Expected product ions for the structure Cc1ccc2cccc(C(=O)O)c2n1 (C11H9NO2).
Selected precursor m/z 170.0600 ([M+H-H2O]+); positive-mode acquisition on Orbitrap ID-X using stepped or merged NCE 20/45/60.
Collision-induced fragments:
{"m_z": [65.0382,89.0382,115.0539,116.0491,140.0493,141.0570,142.0650,170.0600], "rel_int": [3,10,100,7,4,6,26,54], "assignment": ["","","","","C10H6N+","C10H7N+","C10H8N+","C11H8NO+"]}
